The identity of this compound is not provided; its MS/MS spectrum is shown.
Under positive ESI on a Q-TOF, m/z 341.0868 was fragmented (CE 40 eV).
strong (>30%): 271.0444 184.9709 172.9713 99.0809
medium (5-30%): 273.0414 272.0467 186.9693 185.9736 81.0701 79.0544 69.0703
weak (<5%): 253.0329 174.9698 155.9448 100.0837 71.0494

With [M+H]+ as the ion type, we get M = 341.0868 - 1.0073 = 340.0795.
Allowing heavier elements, C15H21BrN2O2 fits at +2.6 ppm (RDBE 6).
Given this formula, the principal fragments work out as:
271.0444 C11H16BrN2O+, loss of C4H6O
184.9709 C6H6BrN2+, loss of C9H16O2
172.9713 C5H6BrN2+, loss of C10H16O2
99.0809 C6H11O+, loss of C9H11BrN2O
81.0701 C6H9+, loss of C9H13BrN2O2
79.0544 C6H7+, loss of C9H15BrN2O2
69.0703 C5H9+, loss of C10H13BrN2O2
Confirmed: CCCC(=O)N(CC1CCOCC1)c1ccc(Br)cn1 (C15H21BrN2O2).
